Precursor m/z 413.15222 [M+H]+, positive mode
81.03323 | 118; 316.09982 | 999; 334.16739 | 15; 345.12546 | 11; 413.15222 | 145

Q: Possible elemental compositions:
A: C22H24N2O4S (-1.8 ppm), C14H23ClF2N6O4 (+2.9 ppm), C13H24F4N2O8 (-4.7 ppm); 87 CHNOPSFCl formulas within 5 ppm
Q: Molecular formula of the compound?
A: C22H24N2O4S
Q: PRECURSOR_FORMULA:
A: C22H25N2O4S+
Q: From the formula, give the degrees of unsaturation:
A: 12
Q: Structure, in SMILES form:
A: Cc1ccc(N(Cc2ccc(C(=O)NCc3ccco3)cc2)S(C)(=O)=O)cc1C
Q: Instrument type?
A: Orbitrap ID-X
Q: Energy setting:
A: NCE 15%
